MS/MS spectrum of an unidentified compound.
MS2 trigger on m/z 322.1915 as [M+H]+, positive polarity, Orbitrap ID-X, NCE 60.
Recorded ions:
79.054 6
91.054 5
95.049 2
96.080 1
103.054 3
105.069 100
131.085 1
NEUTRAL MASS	321.1841
FORMULA	C20H23N3O
GROUPS	tertiary amine; nitrile; benzene ring; pyridine; piperidine
SMILES	Cc1ccccc1CN1CCCC(COc2cc(C#N)ccn2)C1
